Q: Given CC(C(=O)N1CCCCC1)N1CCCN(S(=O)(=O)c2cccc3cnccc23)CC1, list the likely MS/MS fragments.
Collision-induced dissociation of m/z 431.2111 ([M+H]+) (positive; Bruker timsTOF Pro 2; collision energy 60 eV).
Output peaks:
m/z: 125.1083 y: 100 id: C7H13N2+
m/z: 318.1278 y: 61 id: C16H20N3O2S+
m/z: 111.0926 y: 42 id: C6H11N2+
m/z: 128.0505 y: 32 id: C9H6N+
m/z: 96.0815 y: 28 id: C6H10N+
m/z: 97.0887 y: 20 id: C6H11N+
m/z: 82.0657 y: 20 id: C5H8N+
m/z: 261.0697 y: 14
m/z: 192.0125 y: 13 id: C9H6NO2S+
m/z: 83.0737 y: 11 id: C5H9N+
m/z: 97.0767 y: 8 id: C5H9N2+
m/z: 176.0173 y: 8 id: C9H6NOS+
m/z: 84.0809 y: 7 id: C5H10N+
m/z: 156.0563 y: 5
m/z: 146.0607 y: 5
m/z: 144.0454 y: 5
m/z: 98.0855 y: 4 id: C5H10N2+
m/z: 71.0735 y: 4 id: C4H9N+
m/z: 113.1072 y: 3 id: C6H13N2+
m/z: 98.0968 y: 3 id: C6H12N+
